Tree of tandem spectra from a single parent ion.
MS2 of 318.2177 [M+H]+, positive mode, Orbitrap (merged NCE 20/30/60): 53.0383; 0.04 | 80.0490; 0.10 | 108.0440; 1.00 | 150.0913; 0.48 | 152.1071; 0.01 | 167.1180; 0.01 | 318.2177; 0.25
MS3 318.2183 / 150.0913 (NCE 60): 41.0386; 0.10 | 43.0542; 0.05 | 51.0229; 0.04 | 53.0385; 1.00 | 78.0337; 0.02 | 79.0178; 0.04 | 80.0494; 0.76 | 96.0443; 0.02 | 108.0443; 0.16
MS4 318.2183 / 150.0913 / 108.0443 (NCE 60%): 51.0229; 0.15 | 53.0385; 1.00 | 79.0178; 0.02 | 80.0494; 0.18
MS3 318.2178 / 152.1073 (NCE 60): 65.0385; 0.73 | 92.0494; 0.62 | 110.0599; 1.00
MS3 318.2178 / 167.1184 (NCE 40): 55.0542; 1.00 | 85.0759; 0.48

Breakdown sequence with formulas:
C18H28N3O2+, minus C9H16N2O gives C9H12NO+, minus C3H6 gives C6H6NO+
C18H28N3O2+, minus C9H14N2O gives C9H14NO+
C18H28N3O2+, minus C9H13NO gives C9H15N2O+
{"formula": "C18H27N3O2", "smiles": "CCCOc1ccc(CN2CCC(NC(=O)C3CCC3)C2)cn1", "name": "N-{1-[(6-PROPOXYPYRIDIN-3-YL)METHYL]PYRROLIDIN-3-YL}CYCLOBUTANECARBOXAMIDE"}
